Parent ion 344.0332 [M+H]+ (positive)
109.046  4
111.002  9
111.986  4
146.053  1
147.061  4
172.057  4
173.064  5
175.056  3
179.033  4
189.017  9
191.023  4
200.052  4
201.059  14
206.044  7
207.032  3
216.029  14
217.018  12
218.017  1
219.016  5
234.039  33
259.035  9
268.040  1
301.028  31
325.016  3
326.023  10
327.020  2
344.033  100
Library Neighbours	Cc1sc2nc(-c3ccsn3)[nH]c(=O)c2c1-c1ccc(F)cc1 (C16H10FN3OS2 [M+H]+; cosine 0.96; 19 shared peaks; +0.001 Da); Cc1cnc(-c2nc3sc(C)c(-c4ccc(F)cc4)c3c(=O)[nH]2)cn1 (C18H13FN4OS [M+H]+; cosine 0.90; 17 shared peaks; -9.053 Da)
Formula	C16H10FN3OS2
Fragments	326.023 C16H9FN3S2+, 109.046 C7H6F+
Rdbe	13
Smiles	Cc1sc2nc(-c3nccs3)[nH]c(=O)c2c1-c1ccc(F)cc1
Name	5-(4-fluorophenyl)-6-methyl-2-(1,3-thiazol-2-yl)-3H,4H-thieno[2,3-d]pyrimidin-4-one
Instrument	Bruker timsTOF Pro 2
Collision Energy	40 eV
Ccs	253.9
